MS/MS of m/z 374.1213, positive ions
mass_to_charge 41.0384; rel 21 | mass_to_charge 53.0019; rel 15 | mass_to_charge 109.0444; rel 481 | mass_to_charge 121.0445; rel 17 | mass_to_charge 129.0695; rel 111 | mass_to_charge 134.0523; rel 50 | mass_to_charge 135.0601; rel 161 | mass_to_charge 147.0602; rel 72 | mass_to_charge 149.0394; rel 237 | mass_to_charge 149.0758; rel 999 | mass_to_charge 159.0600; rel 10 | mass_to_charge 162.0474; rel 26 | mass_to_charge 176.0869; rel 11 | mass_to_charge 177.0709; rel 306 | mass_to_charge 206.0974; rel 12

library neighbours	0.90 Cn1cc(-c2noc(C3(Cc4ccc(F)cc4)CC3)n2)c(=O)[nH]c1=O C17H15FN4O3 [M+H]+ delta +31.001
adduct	[M+H]+
candidate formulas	C20H20FNO3S (-2.1 ppm), C10H16ClF4N9 (-3.5 ppm), C14H25ClFNO5S (+3.8 ppm), C13H20FN7OS2 (-3.9 ppm); 53 CHNOPSFCl formulas within 5 ppm
formula	C20H20FNO3S
precursor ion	C20H21FNO3S+
rdbe	11
class	Thienopyridines
smiles	CC(=O)Oc1cc2c(s1)CCN(C(C(=O)C1CC1)c1ccccc1F)C2
name	Prasugrel
instrument	Orbitrap ID-X
collision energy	NCE 60
